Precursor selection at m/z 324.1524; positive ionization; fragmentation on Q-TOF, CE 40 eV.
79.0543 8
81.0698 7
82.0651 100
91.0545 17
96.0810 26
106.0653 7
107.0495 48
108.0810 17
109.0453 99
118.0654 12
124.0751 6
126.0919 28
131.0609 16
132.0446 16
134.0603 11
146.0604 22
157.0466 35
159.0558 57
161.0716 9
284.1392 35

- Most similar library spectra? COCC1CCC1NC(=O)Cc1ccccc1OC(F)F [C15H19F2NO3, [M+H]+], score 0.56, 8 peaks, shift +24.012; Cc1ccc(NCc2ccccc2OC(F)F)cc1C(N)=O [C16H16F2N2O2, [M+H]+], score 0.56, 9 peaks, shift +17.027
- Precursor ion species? [M+H]+
- Exact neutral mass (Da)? 323.1445
- What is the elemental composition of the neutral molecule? C16H19F2N3O2
- Rings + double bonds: 8
- Please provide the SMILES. CC1CNCC1Cc1nc(Cc2ccccc2OC(F)F)no1
